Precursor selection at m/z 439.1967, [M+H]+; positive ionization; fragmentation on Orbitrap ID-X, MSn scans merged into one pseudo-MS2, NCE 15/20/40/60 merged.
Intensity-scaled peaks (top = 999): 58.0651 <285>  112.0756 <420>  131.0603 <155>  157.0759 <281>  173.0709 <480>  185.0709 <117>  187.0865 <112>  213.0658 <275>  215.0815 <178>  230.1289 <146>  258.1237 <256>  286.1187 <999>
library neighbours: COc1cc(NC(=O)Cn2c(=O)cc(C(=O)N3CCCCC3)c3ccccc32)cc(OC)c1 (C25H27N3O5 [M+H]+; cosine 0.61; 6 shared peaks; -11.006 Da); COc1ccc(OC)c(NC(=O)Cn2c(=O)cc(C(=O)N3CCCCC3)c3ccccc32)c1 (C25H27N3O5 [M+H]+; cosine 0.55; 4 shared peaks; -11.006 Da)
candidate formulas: C24H27FN4OS (+1.1 ppm), C13H24F2N10O5 (-1.1 ppm), C15H27F5N4O5 (-1.7 ppm), C23H26N4O5 (-2.0 ppm), C18H29ClF6N2O (+4.9 ppm); 93 CHNOPSFCl formulas within 5 ppm
formula: C23H26N4O5
fragments: 286.1187 C15H16N3O3+, 173.0709 C10H9N2O+, 112.0756 C6H10NO+
rdbe: 13
smiles: c12ccccc1nc(CCC(=O)NCC)c(=O)n2CC(=O)Nc1cc(OC)cc(OC)c1
name: 3-(4-{[(3,5-DIMETHOXYPHENYL)CARBAMOYL]METHYL}-3-OXO-3,4-DIHYDROQUINOXALIN-2-YL)-N-ETHYLPROPANAMIDE
